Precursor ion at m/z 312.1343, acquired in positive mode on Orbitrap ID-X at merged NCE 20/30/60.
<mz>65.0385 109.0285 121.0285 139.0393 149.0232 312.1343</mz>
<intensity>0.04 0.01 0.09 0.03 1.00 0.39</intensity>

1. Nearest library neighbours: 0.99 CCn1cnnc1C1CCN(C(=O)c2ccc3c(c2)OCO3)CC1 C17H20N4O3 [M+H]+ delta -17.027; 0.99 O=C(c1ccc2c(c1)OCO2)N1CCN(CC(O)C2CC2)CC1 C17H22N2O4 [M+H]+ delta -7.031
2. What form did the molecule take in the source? [M+H]+
3. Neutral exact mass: 311.1270
4. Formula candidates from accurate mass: C17H17N3O3 (+0.1 ppm), C9H18F5N3O3 (+0.6 ppm), C10H17N9OS (-2.1 ppm), C14H18FN3O4 (-3.6 ppm); 17 CHNOPSFCl formulas within 5 ppm
5. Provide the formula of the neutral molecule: C17H17N3O3
6. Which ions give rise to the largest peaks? 149.0232 C8H5O3+, 121.0285 C7H5O2+, 65.0385 C5H5+
7. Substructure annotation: amide, benzene ring, pyridine, pyrrolidine
8. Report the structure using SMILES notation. O=C(c1ccc2c(c1)OCO2)N1CCC(Nc2cccnc2)C1
